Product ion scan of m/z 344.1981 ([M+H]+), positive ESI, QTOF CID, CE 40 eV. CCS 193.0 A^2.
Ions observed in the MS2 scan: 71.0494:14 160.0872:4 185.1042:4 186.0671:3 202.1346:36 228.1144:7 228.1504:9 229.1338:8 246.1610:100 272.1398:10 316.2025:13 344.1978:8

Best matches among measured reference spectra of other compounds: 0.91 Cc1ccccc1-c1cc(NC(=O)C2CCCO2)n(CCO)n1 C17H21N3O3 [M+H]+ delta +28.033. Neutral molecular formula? C19H25N3O3. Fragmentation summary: 316.2025 C18H26N3O2+, 272.1398 C15H18N3O2+, 246.1610 C14H20N3O+, 229.1338 C14H17N2O+, 228.1504 C14H18N3+, 228.1144 C13H14N3O+, 202.1346 C12H16N3+, 71.0494 C4H7O+. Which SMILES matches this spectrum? CCCc1ccc(-c2cc(NC(=O)C3CCCO3)n(CCO)n2)cc1.
